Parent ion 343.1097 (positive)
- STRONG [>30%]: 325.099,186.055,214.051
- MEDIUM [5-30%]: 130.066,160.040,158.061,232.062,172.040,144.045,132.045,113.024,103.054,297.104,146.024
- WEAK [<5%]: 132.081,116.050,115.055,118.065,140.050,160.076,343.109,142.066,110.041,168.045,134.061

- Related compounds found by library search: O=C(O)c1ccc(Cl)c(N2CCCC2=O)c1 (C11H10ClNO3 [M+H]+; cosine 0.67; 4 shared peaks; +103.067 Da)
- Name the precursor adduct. [M+H]+
- what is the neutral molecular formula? C18H15FN2O4
- Structure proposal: O=C(Nc1cccc(F)c1)c1cccc(NC(=O)C2CC2C(=O)O)c1
- Instrument: Bruker timsTOF Pro 2
- CE: 20/40/60 eV combined
- CCS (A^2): 185.6
